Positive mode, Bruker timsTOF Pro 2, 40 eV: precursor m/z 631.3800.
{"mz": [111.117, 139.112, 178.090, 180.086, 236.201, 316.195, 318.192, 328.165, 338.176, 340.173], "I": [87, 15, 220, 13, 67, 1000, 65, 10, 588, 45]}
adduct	[2M+H]+
neutral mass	315.1868
formula	C16H29NO3S
groups	amide; sulfone
smiles	CCC1CCCCC1C(=O)NC1CCCC(S(C)(=O)=O)C1
